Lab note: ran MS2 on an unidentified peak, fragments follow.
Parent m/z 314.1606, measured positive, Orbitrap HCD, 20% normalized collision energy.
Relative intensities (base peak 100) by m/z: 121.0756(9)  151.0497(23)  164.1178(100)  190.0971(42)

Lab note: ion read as [M+H]+, so M = 314.1606 - 1.0073 = 313.1533 Da.
13 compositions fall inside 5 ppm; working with C16H19N5O2 (-1.8 ppm; RDBE 10).
Major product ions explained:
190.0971 C10H12N3O+, loss of C6H8N2O
164.1178 C9H14N3+, loss of C7H6N2O2
151.0497 C7H7N2O2+, loss of C9H13N3
121.0756 C7H9N2+, loss of C9H11N3O2
These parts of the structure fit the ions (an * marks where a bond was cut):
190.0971 *C(=O)N1CCN(c2ccccn2)CC1
164.1178 *N1CCN(c2ccccn2)CC1
151.0497 *C(=O)Nc1cccnc1OC
Taken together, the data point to COc1ncccc1NC(=O)N1CCN(c2ccccn2)CC1 (C16H19N5O2).
Isomers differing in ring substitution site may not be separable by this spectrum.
